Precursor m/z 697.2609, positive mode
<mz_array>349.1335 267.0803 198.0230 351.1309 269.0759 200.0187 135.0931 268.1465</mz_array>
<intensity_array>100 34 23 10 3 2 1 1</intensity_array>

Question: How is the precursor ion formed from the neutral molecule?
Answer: [2M+H]+
Question: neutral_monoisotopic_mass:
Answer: 348.1256
Question: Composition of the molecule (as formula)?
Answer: C16H20N4O3S
Question: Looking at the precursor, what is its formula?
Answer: C32H41N8O6S2+
Question: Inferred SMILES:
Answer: Cc1ccc(C(=O)N2CCCC2c2cnn(C)c2)cc1S(N)(=O)=O
Question: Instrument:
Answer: Bruker timsTOF Pro 2
Question: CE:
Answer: 40 eV
Question: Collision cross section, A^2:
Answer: 239.2
